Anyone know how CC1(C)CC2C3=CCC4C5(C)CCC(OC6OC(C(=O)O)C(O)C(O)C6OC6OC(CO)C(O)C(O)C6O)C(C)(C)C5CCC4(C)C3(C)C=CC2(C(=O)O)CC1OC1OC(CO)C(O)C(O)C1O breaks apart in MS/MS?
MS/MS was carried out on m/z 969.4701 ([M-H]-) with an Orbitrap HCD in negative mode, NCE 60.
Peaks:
**HIGH, above 30% of base peak** 59.0135 [C2H3O2-]	71.0135 [C3H3O2-]	85.0292 [C4H5O2-]	99.0085 [C4H3O3-]	101.0242 [C4H5O3-]
**MID, 5-30%** 73.0292 [C3H5O2-]	83.0138 [C4H3O2-]	89.0243 [C3H5O3-]	95.0136 [C5H3O2-]	113.0243 [C5H5O3-]
